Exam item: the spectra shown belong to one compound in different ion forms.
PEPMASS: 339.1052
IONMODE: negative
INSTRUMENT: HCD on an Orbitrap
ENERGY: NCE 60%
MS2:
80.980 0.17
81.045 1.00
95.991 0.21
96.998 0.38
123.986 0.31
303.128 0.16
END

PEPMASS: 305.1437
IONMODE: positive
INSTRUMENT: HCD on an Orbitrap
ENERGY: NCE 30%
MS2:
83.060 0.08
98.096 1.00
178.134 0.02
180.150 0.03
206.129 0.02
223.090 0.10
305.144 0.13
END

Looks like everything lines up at 304.1358 from 339.1052 as [M+Cl]-; 304.1364 from 305.1437 as [M+H]+ neutral.
Question: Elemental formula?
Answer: C15H20N4OS
Question: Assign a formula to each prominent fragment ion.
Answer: from the [M+H]+ precursor, 223.090 C11H15N2OS+, 180.150 C10H18N3+, 98.096 C6H12N+, 83.060 C4H7N2+
Question: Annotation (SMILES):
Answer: Cc1nccn1CC1CCN(C(=O)Nc2cccs2)CC1
